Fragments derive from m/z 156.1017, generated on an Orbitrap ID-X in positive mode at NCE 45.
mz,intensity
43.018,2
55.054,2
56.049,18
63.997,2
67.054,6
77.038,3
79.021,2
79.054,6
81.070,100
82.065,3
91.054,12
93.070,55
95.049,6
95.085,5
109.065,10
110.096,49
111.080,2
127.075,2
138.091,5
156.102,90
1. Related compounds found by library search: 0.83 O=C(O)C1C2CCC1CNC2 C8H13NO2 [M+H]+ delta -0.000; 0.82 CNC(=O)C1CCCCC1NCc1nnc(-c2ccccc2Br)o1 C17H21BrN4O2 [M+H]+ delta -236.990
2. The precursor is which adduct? [M+H]+
3. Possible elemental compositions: C8H13NO2 (-1.3 ppm)
4. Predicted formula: C8H13NO2
5. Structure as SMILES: O=C(O)C12CCC(CC1)NC2
